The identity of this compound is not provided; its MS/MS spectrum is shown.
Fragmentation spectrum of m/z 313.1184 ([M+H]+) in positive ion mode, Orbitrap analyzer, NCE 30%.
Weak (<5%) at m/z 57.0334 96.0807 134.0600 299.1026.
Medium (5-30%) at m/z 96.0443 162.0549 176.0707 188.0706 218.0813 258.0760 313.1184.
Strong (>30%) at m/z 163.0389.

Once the [M+H]+ adduct is accounted for, M = 313.1184 - 1.0073 = 312.1111 Da.
Within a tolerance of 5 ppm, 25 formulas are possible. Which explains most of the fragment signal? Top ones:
C8H18FN6O4P 0.0 ppm, 98%
C17H16N2O4 +0.4 ppm, 100%
C15H18F2N2OS +1.1 ppm, 85%
C14H17FN2O5 -3.3 ppm, 85%
C11H17N6O3P +3.7 ppm, 85%
Of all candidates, C17H16N2O4 explains the product ions best (+0.4 ppm, RDBE 11).
Annotated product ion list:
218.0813 C12H12NO3+, loss of C5H5NO
188.0706 C11H10NO2+, loss of C6H7NO2
176.0707 C10H10NO2+, loss of C7H7NO2
163.0389 C9H7O3+, loss of C8H10N2O
162.0549 C9H8NO2+, loss of C8H9NO2
134.0600 C8H8NO+, loss of C9H9NO3
96.0443 C5H6NO+, loss of C12H11NO3
57.0334 C3H5O+, loss of C14H12N2O3
Our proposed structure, COC(=O)c1ccc(C(=O)N2CC(Oc3cccnc3)C2)cc1, matches the formula C17H16N2O4.
